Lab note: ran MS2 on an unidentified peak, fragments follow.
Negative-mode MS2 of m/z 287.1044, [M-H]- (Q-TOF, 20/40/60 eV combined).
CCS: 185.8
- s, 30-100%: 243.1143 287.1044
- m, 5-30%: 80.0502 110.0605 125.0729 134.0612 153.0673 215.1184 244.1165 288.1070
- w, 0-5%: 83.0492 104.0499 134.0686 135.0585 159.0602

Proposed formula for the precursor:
C15H15N2O4-
Interpret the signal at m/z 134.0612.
C8H8NO-
Which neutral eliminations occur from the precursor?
CO2 (carbon dioxide) to 243.1143
Based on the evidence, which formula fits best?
C15H16N2O4
Annotated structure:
CC(C)c1ocnc1C(=O)NCc1ccc(C(=O)O)cc1
